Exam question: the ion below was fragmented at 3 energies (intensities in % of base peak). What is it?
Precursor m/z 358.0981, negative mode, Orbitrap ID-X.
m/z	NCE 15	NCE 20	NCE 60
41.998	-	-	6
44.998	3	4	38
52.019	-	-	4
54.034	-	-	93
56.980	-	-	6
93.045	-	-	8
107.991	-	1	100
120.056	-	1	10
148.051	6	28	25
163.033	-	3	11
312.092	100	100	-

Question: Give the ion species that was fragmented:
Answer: [M+HCOO]-
Question: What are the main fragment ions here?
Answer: 312.092 C15H14N5OS-; 163.033 C8H7N2S-; 148.051 C7H6N3O-
Question: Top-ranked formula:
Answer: C15H15N5OS
Question: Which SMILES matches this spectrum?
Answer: c1(C(=O)NCc2cc(C)ncn2)cc(-c2cccs2)nn1C
